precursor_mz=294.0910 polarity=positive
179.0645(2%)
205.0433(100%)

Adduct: [M+H]+
Formula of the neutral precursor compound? C13H15N3O3S
Structural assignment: Cc1cc(C(=O)NCCC(=O)O)c(C)n1-c1nccs1
What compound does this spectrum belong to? 3-{[2,5-dimethyl-1-(1,3-thiazol-2-yl)-1H-pyrrol-3-yl]formamido}propanoic acid
Instrument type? Bruker timsTOF Pro 2
Which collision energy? 20 eV
CCS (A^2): 166.5
